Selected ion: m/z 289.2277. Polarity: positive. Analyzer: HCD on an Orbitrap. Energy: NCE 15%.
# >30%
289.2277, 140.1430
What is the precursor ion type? [M+H]+
Which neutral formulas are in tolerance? C18H28N2O (+0.9 ppm), C15H29FN2O2 (-3.1 ppm), C16H33O2P (-4.8 ppm)
Which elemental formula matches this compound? C18H28N2O
What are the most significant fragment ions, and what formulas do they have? 140.1430 C9H18N+
Report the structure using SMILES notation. CCCCN1CCCCC1C(=O)Nc1c(C)cccc1C
Compound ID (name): Levobupivacaine
